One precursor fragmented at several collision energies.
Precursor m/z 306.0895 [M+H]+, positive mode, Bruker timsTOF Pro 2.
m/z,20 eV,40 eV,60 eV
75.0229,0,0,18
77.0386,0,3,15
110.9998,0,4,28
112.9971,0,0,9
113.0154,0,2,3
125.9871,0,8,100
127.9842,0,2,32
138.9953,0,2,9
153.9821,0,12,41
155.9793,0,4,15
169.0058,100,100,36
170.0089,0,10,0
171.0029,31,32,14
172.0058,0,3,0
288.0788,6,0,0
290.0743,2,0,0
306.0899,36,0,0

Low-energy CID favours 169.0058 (C8H6ClO2+), whereas high-energy CID favours 125.9871 (C6H3ClO+).
- Neutral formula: C16H16ClNO3
- Structure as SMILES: OCCc1ccc(NC(=O)c2c(Cl)cccc2OC)cc1
